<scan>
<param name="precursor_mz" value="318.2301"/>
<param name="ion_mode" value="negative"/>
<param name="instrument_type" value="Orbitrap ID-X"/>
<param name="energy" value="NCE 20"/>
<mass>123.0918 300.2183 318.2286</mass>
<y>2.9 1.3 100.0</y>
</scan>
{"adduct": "[M-H]-", "neutral_mass": "319.2372", "candidate_formulas": "C17H29N5O (+0.5 ppm), C17H37NS2 (+2.0 ppm), C15H34N3O2P (-4.7 ppm); 5 CHNOPSFCl formulas within 5 ppm", "formula": "C17H29N5O", "name": "3-tert-butyl-N'-(2,2,6,6-tetramethyl-4-piperidinylidene)-1H-pyrazole-5-carbohydrazide", "smiles": "CC1(C)CC(=NNC(=O)c2cc(C(C)(C)C)[nH]n2)CC(C)(C)N1"}
